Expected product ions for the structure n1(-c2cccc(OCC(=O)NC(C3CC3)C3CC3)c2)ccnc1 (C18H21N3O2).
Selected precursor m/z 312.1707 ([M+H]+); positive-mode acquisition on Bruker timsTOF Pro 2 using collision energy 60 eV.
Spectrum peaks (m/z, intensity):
# strong, above 30% of base peak
132.069 [C8H8N2+] / 160.064 [C9H8N2O+]
# medium, 5-30%
104.050 [C7H6N+] / 105.058 [C7H7N+] / 131.061 [C8H7N2+] / 145.077 [C9H9N2+] / 161.071 [C9H9N2O+] / 173.072 [C10H9N2O+]
# weak, below 5%
77.040 [C6H5+] / 91.055 [C7H7+] / 107.050 [C7H7O+] / 116.050 / 117.057 [C8H7N+] / 120.045 [C7H6NO+] / 143.061 [C9H7N2+] / 144.069 [C9H8N2+] / 218.093 [C11H12N3O2+]
